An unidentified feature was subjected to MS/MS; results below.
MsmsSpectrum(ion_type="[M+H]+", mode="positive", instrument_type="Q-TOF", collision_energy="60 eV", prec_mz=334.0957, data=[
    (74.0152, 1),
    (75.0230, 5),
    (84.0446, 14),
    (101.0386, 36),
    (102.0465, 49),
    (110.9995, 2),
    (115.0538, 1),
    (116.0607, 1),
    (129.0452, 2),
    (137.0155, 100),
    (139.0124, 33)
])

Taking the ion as [M+H]+, the neutral mass is 334.0957 - 1.0073 = 333.0884 Da.
Formula: C16H16ClN3O3, +1.2 ppm, RDBE 10 (one of 74 candidates at 10 ppm).
Product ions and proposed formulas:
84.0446 C4H6NO+, loss of C12H11ClN2O2
75.0230 C6H3+, loss of C10H14ClN3O3
Annotation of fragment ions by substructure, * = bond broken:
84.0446 *C1CCC(=O)N1
75.0230 *c1ccc(*)cc1
Formula C16H16ClN3O3 - structure Cc1nc(CNC(=O)C2CCC(=O)N2)oc1-c1ccc(Cl)cc1.
